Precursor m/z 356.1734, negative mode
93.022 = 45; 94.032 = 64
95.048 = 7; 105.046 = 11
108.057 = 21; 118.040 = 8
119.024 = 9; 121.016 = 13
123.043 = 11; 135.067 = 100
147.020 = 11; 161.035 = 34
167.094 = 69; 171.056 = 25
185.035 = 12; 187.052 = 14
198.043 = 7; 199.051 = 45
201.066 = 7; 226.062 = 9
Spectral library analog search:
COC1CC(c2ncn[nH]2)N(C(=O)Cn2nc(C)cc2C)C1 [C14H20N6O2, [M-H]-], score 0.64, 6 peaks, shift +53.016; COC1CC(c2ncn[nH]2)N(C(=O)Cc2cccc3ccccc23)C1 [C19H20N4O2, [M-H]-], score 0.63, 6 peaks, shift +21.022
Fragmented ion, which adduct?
[M-H]-
Possible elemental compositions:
C15H24FN5O4 (-1.6 ppm), C18H23N5O3 (+1.6 ppm), C16H22F3N5O (+8.5 ppm); 46 CHNOPSFCl formulas within 10 ppm
Formula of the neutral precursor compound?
C18H23N5O3
Deduced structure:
COC1CN(C(=O)c2ccc(OC3CCCC3)nc2)CC1c1c[nH]nn1
MS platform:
Bruker timsTOF Pro 2
Collision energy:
60 eV
Collision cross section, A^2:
201.3
